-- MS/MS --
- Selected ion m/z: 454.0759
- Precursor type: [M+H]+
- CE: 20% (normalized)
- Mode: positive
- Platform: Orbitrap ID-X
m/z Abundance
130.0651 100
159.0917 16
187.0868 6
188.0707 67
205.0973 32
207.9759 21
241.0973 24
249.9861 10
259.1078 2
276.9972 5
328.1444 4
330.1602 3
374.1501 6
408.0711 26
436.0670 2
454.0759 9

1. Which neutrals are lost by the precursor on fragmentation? CH2O2 (formic acid (or H2O + CO)) to 408.0711
2. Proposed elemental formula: C22H20BrN3O3
3. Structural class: Organic acids and derivatives > Carboxylic acids and derivatives
4. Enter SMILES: O=C(CCn1ccc2ccc(Br)cc21)NC(Cc1c[nH]c2ccccc12)C(=O)O
